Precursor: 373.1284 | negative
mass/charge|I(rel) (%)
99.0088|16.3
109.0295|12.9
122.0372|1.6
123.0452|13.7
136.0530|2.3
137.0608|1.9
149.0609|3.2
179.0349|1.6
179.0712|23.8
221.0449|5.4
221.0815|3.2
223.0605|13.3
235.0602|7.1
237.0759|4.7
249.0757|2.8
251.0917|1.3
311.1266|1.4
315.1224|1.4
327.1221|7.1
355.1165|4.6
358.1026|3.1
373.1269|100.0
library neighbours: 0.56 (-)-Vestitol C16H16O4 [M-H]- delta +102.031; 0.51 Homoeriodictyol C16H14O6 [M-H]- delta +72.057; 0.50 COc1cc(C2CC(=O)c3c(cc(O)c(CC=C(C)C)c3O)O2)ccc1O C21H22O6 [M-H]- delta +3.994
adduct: [M-H]-
candidate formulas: C13H25ClF2N4O2S (+0.5 ppm), C20H22O7 (-2.3 ppm), C15H24FN4O2PS (+4.0 ppm); 58 CHNOPSFCl formulas within 5 ppm
formula: C20H22O7
rdbe: 10
class: Furanoid lignans / Tetrahydrofuran lignans
np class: Shikimates and Phenylpropanoids / Lignans / Dibenzylbutyrolactone lignans
smiles: COc1cc(CC2COC(=O)C2(O)Cc2ccc(O)c(OC)c2)ccc1O
instrument: Orbitrap ID-X
collision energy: NCE 20%
